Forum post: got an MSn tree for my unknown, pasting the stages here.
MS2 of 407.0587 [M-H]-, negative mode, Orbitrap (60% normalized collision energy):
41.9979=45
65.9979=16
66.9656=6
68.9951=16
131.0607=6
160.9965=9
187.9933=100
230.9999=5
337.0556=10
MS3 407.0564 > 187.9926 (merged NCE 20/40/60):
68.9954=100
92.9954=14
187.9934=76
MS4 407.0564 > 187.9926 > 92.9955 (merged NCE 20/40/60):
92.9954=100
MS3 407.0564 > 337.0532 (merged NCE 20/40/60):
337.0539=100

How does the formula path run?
C15H9F6N4O3- -(C3H2O2)-> C12H7F6N4O-
Formula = C15H10F6N4O3
Smiles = Cc1ccc(-n2c3c(c(=O)[nH]c2=O)C(C(F)(F)F)(C(F)(F)F)NC(=O)N3)cc1
Name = 1-(4-methylphenyl)-5,5-bis(trifluoromethyl)-5,8-dihydropyrimido[4,5-d]pyrimidine-2,4,7(1H,3H,6H)-trione
